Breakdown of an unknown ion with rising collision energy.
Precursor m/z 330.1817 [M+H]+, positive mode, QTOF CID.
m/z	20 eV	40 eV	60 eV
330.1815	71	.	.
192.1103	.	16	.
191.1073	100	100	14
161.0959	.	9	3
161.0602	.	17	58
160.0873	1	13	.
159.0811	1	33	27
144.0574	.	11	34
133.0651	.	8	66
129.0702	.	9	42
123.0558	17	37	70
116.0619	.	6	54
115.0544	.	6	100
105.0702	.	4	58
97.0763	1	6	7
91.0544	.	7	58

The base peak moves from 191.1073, C12H15O2+, at the lowest energy to 115.0544, C9H7+, at the highest.
1. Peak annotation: 191.1073 C12H15O2+; 161.0602 C10H9O2+; 159.0811 C11H11O+; 133.0651 C9H9O+; 129.0702 C10H9+; 123.0558 C6H7N2O+; 116.0619 C9H8+; 115.0544 C9H7+
2. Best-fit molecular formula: C18H23N3O3
3. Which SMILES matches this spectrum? C=CCc1cc(CNC(=O)c2cnn(C)c2C)cc(OC)c1OC
